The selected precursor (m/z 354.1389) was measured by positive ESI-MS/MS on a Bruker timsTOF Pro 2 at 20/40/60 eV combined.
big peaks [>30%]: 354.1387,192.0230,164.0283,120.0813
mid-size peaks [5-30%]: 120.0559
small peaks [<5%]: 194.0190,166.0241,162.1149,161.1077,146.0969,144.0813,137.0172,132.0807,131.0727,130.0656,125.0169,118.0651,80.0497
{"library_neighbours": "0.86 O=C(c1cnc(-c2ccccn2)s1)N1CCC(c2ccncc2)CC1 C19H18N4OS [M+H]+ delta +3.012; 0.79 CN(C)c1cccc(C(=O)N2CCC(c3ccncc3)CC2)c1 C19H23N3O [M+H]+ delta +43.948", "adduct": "[M+H]+", "candidate_formulas": "C13H23NO10 (-1.6 ppm), C18H19N5OS (+1.7 ppm), C12H24ClN5O3S (+7.9 ppm), C18H16FN5O2 (+8.0 ppm); 67 CHNOPSFCl formulas within 10 ppm", "formula": "C18H19N5OS", "fragments": "192.0230 C8H6N3OS+, 164.0283 C7H6N3S+, 120.0813 C8H10N+", "groups": "amide, pyridine, piperidine, pyrazole, thiazole", "smiles": "Cn1cc(-c2ncc(C(=O)N3CCC(c4ccncc4)CC3)s2)cn1", "name": "4-{1-[2-(1-methyl-1H-pyrazol-4-yl)-1,3-thiazole-5-carbonyl]piperidin-4-yl}pyridine"}
